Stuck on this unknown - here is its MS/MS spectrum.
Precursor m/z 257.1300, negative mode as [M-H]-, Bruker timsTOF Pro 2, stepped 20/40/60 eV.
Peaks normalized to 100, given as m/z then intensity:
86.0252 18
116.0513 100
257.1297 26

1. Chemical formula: C15H18N2O2
2. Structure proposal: O=C(NCCO)c1cc2ccccc2n1CC1CC1
